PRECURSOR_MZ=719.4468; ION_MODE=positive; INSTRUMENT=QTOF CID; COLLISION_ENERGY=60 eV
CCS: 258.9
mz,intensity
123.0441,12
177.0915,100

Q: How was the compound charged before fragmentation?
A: [2M+H]+
Q: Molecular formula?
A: C20H29N3O3
Q: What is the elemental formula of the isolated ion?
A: C40H59N6O6+
Q: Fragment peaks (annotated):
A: 177.0915 C11H13O2+, 123.0441 C7H7O2+
Q: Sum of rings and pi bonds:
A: 8
Q: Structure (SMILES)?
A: CC(C)N1C(=O)NC2CN(Cc3ccc4c(c3)OCCCCO4)CCC21
